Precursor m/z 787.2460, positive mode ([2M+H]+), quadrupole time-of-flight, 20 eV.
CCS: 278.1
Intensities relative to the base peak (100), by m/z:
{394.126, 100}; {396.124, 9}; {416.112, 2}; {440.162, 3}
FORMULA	C18H23N3O3S2
RDBE	9
